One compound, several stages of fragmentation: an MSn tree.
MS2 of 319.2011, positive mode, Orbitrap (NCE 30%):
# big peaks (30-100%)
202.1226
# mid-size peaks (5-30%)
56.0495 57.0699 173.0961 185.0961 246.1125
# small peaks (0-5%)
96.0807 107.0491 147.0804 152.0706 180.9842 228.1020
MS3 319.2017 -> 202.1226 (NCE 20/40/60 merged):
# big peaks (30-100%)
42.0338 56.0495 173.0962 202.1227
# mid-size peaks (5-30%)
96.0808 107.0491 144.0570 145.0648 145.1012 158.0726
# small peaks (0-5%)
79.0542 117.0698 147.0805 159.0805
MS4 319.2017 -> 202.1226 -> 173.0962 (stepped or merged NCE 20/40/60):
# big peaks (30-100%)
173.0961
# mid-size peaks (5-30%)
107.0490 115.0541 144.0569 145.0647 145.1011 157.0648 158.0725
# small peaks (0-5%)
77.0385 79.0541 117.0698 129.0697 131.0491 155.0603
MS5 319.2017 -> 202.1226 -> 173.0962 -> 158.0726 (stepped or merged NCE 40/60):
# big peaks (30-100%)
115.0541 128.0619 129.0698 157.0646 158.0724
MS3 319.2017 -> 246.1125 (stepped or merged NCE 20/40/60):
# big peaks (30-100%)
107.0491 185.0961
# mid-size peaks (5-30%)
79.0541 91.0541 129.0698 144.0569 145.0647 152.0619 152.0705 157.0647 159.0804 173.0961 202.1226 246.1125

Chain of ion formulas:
C18H27N2O3+ -(C5H11NO2)-> C13H16NO+ -(CH3N)-> C12H13O+ -(CH3)-> C11H10O+
C18H27N2O3+ -(C4H11N)-> C14H16NO3+
Adduct	[M+H]+
Formula	C18H26N2O3
Smiles	CC(C)(C)OC(=O)N1CCC2(CC1)CC(N)c1ccccc1O2
